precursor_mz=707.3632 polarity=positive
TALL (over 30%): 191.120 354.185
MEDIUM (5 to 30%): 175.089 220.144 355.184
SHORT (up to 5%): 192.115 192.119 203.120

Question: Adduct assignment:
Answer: [2M+H]+
Question: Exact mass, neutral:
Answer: 353.1773
Question: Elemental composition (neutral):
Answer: C17H27N3O3S
Question: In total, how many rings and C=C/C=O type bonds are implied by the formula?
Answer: 6
Question: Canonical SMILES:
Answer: S(=O)(=O)(CC(C)(C)C)NCC1CC(=O)N(CC)C1c1cccnc1
Question: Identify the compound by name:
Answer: N-{[(2R,3S)-1-ethyl-5-oxo-2-(pyridin-3-yl)pyrrolidin-3-yl]methyl}-2,2-dimethylpropane-1-sulfonamide
Question: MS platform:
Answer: Bruker timsTOF Pro 2
Question: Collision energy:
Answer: 60 eV
Question: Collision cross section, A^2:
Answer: 266.6
